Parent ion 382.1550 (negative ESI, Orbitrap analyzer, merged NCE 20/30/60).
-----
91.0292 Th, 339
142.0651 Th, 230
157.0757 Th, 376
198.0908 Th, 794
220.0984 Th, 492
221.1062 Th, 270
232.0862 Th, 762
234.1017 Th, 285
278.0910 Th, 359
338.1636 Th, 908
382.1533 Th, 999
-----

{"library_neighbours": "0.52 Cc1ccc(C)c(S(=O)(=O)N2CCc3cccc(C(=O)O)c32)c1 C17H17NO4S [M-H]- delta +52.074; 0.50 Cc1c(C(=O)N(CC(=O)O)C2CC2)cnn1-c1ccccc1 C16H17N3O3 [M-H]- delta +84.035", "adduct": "[M-H]-", "formula": "C24H21N3O2", "smiles": "Cc1cc(NC(=O)c2cccn(Cc3ccccc3C)c2=O)c2ccccc2n1"}
